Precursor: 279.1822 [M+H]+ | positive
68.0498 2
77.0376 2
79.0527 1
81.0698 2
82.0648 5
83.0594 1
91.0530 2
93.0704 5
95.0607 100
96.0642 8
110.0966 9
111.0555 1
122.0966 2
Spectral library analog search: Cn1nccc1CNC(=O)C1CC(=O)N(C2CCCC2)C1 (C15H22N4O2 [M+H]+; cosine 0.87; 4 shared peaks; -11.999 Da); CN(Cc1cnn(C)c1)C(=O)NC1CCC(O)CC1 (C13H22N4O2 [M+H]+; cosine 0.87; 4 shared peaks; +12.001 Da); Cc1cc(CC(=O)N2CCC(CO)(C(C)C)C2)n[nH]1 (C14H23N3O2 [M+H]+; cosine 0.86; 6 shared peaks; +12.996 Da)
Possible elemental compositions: C14H22N4O2 (+2.3 ppm), C14H30OS2 (+4.0 ppm), C11H26N4O2S (-9.8 ppm); 8 CHNOPSFCl formulas within 10 ppm
What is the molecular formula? C14H22N4O2
Deduced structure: Cn1ccnc1COCC(=O)NC12CCCC1NCC2
Which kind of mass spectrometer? Bruker timsTOF Pro 2
CE: 60 eV
CCS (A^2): 164.4
